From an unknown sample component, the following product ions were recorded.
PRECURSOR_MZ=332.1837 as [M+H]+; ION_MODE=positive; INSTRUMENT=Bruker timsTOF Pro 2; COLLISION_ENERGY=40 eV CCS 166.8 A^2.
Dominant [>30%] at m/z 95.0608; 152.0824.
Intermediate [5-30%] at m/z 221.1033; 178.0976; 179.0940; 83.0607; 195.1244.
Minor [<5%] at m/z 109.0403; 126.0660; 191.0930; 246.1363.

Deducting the [M+H]+ adduct from the precursor gives 332.1837 - 1.0073 = 331.1764 Da.
There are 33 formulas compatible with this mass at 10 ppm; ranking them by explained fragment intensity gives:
C15H21N7O2 +2.3 ppm, 100%
C15H29N3OS2 +3.7 ppm, 96%
C13H20F3N7 +9.6 ppm, 96%
C14H25N3O6 +6.3 ppm, 95%
The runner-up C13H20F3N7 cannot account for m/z 179.0940, which C15H21N7O2 explains as C8H11N4O+.
Preferred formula C15H21N7O2 -- +2.3 ppm, RDBE 9, strongest fragment support.
Fragment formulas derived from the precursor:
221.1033 C10H13N4O2+, loss of C5H9N3
195.1244 C9H15N4O+, loss of C6H7N3O
179.0940 C8H11N4O+, loss of C7H11N3O
178.0976 C9H12N3O+, loss of C6H10N4O
152.0824 C7H10N3O+, loss of C8H12N4O
95.0608 C5H7N2+, loss of C10H15N5O2
83.0607 C4H7N2+, loss of C11H15N5O2
Structural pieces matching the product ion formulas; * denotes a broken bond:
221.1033 *C(=O)N1CCN(c2nccc(OC)n2)CC1
195.1244 *N1CCN(c2nccc(OC)n2)CC1
178.0976 *CCN(CC*)c1nccc(OC)n1
95.0608 *Cc1cnn(C)c1
Formula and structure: C15H21N7O2; COc1ccnc(N2CCN(C(=O)NCc3cnn(C)c3)CC2)n1
